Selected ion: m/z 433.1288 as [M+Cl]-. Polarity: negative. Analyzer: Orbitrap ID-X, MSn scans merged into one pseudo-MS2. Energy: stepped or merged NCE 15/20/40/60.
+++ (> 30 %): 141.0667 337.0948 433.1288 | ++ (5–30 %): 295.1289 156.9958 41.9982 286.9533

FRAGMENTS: 337.0948 C16H18ClN2O4-, 141.0667 C6H9N2O2-, 41.9982 CNO-
FORMULA: C19H27ClN2O5
RDBE: 7
GROUPS: ester; amide; methoxy; carbamate; benzene ring; aryl chloride
NAME: (S,S)-Valifenalate
SMILES: COC(=O)CC(NC(=O)C(NC(=O)OC(C)C)C(C)C)c1ccc(Cl)cc1
